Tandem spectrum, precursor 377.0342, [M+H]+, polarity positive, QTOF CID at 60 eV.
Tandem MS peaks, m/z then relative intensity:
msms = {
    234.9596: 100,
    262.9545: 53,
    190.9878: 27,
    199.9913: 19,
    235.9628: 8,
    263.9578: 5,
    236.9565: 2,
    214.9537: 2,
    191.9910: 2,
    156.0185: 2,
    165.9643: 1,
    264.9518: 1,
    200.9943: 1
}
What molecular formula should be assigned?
C15H12ClF3N2O2S
Deduced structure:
Clc1c(C(=O)N2CCC(C(N)=O)C2)sc2cc(C(F)(F)F)ccc12
